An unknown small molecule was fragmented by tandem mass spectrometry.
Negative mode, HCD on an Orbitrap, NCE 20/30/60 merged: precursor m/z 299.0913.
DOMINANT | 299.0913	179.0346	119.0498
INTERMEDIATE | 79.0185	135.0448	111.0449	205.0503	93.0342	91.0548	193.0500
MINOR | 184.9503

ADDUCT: [M-H]-
NEUTRAL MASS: 300.0998
PRECURSOR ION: C17H15O5-
FRAGMENTS: 179.0346 C9H7O4-; 135.0448 C8H7O2-; 119.0498 C8H7O-
FORMULA: C17H16O5
RDBE: 10
CLASS: Flavonoids / Flavans
NP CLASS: Shikimates and Phenylpropanoids > Flavonoids > Flavanones
GROUPS: ketone, phenol, benzene ring
SMILES: Cc1c(O)c(C)c2c(c1O)C(=O)CC(c1ccc(O)cc1)O2
NAME: Farrerol
REPORTED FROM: Rhododendron dauricum, Rhododendron farrerae, Bauhinia glauca and others
